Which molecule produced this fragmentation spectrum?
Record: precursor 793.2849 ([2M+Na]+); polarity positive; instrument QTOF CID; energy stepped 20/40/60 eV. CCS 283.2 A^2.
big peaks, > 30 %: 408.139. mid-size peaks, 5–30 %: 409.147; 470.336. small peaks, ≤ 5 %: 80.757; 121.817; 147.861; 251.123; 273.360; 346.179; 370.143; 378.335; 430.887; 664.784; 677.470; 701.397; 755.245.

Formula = C22H21F2NO3
Rdbe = 12
Groups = carboxylic acid, amide, benzene ring, piperidine, aryl fluoride
Smiles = O=C(C1CC1c1cccc(F)c1F)N1CCC(C(=O)O)(c2ccccc2)CC1
